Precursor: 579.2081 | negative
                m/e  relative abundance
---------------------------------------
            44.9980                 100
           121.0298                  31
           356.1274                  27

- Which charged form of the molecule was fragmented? [M+HCOO]-
- Mass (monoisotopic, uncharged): 534.2101
- Anyone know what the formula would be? C27H34O11
- Class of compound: Lignan glycosides
- Natural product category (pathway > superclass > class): Shikimates and Phenylpropanoids; Lignans
- Structure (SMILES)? COc1ccc(C2OCC3C(c4ccc(OC5OC(CO)C(O)C(O)C5O)c(OC)c4)OCC23)cc1OC
- Name: Phillyrin
- MS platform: Orbitrap ID-X
- Which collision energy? NCE 60
